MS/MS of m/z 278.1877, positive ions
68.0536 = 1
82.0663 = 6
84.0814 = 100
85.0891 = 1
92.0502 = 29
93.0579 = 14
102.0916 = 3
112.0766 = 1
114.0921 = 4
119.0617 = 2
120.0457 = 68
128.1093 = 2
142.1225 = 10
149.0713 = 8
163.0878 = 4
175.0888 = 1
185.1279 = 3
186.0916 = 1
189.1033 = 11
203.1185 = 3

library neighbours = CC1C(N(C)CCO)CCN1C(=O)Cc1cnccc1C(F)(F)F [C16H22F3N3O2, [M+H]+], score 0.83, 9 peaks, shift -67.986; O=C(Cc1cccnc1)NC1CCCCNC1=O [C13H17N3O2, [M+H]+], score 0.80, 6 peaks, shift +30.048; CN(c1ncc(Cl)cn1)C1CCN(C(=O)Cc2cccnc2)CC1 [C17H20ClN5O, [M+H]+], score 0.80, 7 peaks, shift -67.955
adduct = [M+H]+
candidate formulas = C8H23N9S (+2.6 ppm), C15H23N3O2 (+5.0 ppm), C10H24ClN7 (+8.1 ppm); 9 CHNOPSFCl formulas within 10 ppm
formula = C15H23N3O2
smiles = c1(CC(=O)N2CCC(N(C)CCO)C2C)cccnc1
instrument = Bruker timsTOF Pro 2
collision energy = 40 eV
ccs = 171.0
